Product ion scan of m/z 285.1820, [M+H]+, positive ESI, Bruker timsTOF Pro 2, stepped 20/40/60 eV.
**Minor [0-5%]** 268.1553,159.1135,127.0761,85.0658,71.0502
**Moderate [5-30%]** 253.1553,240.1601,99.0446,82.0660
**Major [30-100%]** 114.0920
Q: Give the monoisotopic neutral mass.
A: 284.1736
Q: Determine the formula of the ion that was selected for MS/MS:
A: C14H25N2O4+
Q: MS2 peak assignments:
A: 253.1553 C13H21N2O3+, 240.1601 C13H22NO3+, 114.0920 C6H12NO+, 99.0446 C5H7O2+, 82.0660 C5H8N+
Q: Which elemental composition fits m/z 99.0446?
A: C5H7O2+
Q: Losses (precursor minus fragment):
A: CH4O (methanol) to 253.1553, CH3NO (formamide (or NH3 + CO)) to 240.1601
Q: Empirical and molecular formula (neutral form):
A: C14H24N2O4
Q: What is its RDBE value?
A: 4
Q: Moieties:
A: amide; methoxy; pyrrolidine
Q: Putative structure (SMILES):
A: CCOC1CC(C(=O)N2CCCC2(COC)C(N)=O)C1
